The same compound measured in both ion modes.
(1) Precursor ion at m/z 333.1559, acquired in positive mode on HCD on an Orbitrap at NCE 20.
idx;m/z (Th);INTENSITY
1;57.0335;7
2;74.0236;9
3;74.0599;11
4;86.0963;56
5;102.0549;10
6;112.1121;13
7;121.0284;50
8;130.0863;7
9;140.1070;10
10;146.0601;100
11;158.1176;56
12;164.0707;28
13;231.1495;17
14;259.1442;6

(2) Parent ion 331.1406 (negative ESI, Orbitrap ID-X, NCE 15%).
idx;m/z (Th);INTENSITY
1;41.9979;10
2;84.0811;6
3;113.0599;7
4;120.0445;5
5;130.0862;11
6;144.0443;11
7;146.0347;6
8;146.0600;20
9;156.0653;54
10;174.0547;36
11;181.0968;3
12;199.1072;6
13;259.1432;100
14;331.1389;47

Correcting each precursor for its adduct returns 332.1486 from 333.1559 as [M+H]+; 332.1479 from 331.1406 as [M-H]-.
Q: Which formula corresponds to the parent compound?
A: C16H20N4O4
Q: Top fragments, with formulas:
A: from the [M+H]+ precursor, 158.1176 C8H16NO2+; 121.0284 C7H5O2+; 112.1121 C7H14N+; 86.0963 C5H12N+; 74.0599 C3H8NO+
Q: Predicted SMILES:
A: CC(C)CC(NC(=O)C(C)n1nnc2ccccc2c1=O)C(=O)O
